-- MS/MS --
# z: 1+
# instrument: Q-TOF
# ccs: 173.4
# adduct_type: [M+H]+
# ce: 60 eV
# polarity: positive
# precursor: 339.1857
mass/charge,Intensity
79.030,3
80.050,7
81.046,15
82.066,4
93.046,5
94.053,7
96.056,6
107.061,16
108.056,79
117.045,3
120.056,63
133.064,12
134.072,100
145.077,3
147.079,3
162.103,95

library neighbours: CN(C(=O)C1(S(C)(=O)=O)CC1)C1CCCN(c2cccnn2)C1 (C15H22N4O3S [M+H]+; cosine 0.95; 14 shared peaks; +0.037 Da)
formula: C16H26N4O2S
smiles: C1(NC2CCCN(c3cccnn3)C2)CCCCC1S(C)(=O)=O
